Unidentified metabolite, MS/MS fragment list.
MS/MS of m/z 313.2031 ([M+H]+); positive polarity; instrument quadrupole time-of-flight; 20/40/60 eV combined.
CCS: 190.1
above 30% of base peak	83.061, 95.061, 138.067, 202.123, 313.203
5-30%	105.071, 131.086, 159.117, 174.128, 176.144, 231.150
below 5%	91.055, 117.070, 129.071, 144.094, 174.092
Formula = C18H24N4O
Smiles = Cc1ccccc1C1CCN(C(=O)NCc2cnn(C)c2)CC1
